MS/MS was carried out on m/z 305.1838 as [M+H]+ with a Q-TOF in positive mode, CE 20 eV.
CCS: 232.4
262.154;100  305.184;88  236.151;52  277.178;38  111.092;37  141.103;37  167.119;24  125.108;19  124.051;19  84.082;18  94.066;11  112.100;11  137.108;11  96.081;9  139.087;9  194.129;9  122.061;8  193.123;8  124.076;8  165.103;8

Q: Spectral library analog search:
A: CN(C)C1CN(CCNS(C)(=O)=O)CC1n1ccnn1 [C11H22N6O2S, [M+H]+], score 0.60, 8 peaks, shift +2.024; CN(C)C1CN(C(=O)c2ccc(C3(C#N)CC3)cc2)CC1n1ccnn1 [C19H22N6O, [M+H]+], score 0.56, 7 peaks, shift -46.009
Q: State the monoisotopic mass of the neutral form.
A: 304.1760
Q: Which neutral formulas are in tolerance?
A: C13H20N8O (+1.7 ppm), C12H24F4N2O2 (-2.9 ppm), C17H24N2O3 (-7.1 ppm); 15 CHNOPSFCl formulas within 10 ppm
Q: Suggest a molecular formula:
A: C13H20N8O
Q: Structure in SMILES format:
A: CN(C)C1CN(C(=O)CCn2ccnn2)CC1n1ccnn1
